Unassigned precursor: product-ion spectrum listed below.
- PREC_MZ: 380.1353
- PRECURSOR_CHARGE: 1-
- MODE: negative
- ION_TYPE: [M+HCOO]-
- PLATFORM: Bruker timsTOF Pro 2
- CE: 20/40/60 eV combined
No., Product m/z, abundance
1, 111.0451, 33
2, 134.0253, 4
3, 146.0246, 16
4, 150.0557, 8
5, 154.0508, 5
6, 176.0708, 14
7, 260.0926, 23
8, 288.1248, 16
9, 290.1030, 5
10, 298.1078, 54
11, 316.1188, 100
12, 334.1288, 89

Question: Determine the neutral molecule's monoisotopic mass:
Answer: 335.1369
Question: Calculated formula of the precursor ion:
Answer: C18H22NO8-
Question: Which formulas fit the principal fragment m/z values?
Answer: 334.1288 C17H20NO6-, 316.1188 C17H18NO5-, 298.1078 C17H16NO4-, 288.1248 C16H18NO4-, 260.0926 C14H14NO4-, 176.0708 C10H10NO2-, 146.0246 C8H4NO2-, 111.0451 C6H7O2-
Question: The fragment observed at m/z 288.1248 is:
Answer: C16H18NO4-
Question: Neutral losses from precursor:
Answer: CH2O2 (formic acid from the adduct) to 334.1288
Question: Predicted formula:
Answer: C17H21NO6
Question: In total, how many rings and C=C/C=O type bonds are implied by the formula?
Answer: 8
Question: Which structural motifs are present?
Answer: amide; alcohol; methoxy; benzene ring
Question: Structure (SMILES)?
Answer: O1CCC(NC(=O)C2=CC(O)C(O)C(O)C2)c2ccc(OC)cc21
Question: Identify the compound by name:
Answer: (3R,4S,5R)-3,4,5-trihydroxy-N-(7-methoxy-3,4-dihydro-2H-1-benzopyran-4-yl)cyclohex-1-ene-1-carboxamide
